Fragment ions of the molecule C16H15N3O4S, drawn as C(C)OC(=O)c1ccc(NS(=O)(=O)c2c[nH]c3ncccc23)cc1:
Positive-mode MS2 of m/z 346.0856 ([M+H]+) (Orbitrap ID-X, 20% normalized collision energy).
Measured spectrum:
**HIGH [>30%]** 300.0440 [C14H10N3O3S+] 346.0855 [C16H16N3O4S+]
**MID [5-30%]** 318.0544 [C14H12N3O4S+]
**LOW [<5%]** 120.0441 [C7H6NO+] 181.0068 [C7H5N2O2S+] 247.0535
